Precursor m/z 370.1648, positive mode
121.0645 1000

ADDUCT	[M+H]+
NEUTRAL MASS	369.1576
CANDIDATE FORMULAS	C21H23NO5 (-0.3 ppm), C14H29ClN3O4P (-2.4 ppm), C15H32NO3PS2 (+3.8 ppm); 31 CHNOPSFCl formulas within 5 ppm
FORMULA	C21H23NO5
DIAGNOSTIC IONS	121.0645 = methoxybenzyl
SMILES	COc1ccc(CN2CC3c4ccc(OC)cc4OCC3(C(=O)O)C2)cc1
INSTRUMENT	Orbitrap ID-X
COLLISION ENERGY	NCE 30%
